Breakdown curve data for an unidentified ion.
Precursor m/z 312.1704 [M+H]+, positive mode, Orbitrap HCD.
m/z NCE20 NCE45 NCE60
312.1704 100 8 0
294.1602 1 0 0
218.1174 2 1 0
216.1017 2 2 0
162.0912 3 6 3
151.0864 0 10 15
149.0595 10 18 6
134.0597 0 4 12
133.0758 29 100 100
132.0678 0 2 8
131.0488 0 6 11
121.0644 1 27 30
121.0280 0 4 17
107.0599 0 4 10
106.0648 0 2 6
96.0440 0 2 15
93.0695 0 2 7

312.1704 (C18H22N3O2+) rules the low-energy spectrum, and 133.0758 (C8H9N2+) rules the high-energy one.
Fragments: 149.0595 C9H9O2+; 134.0597 C8H8NO+; 133.0758 C8H9N2+; 131.0488 C9H7O+; 121.0644 C8H9O+; 121.0280 C7H5O2+; 107.0599 C6H7N2+; 96.0440 C5H6NO+
Formula: C18H21N3O2
Smiles: CCOc1ccccc1C(=O)N(C)C1CN(c2ccccn2)C1
